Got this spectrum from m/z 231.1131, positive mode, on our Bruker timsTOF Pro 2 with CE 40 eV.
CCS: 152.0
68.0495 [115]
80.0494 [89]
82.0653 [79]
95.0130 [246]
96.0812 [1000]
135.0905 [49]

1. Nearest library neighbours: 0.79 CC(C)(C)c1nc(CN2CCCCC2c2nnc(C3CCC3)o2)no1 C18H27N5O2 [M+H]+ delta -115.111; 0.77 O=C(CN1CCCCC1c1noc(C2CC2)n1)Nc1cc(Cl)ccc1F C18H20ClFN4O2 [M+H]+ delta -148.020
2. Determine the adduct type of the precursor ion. [M+H-H2O]+
3. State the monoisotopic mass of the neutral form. 248.1161
4. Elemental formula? C13H16N2O3
5. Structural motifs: alcohol; tertiary amine; piperidine; furan
6. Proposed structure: OC1CCCN(Cc2cc(-c3ccco3)on2)C1
